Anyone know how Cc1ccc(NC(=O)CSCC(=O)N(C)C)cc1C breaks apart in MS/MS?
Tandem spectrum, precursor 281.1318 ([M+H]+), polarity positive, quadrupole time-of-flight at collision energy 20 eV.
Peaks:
ABUNDANT (over 30%)	132.048, 160.043
LESS ABUNDANT (5 to 30%)	208.079, 236.075, 281.132
LOW ABUNDANCE (up to 5%)	134.097, 162.040, 263.121
Ion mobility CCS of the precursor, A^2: 168.2
